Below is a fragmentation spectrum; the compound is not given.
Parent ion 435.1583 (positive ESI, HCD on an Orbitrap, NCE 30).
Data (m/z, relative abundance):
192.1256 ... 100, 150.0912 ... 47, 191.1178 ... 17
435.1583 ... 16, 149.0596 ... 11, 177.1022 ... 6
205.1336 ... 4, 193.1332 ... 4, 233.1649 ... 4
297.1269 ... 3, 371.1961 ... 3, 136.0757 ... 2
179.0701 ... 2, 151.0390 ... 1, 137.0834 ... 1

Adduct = [M+H]+
Precursor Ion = C21H27N2O6S+
Fragments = 192.1256 C11H16N2O+, 191.1178 C11H15N2O+, 150.0912 C9H12NO+
Formula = C21H26N2O6S
Groups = methoxy; aniline nitrogen; sulfonamide; benzene ring; piperazine
Smiles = c1ccc(N2CCN(S(=O)(=O)CCCOc3ccc4c(c3)OCO4)CC2)cc1OC
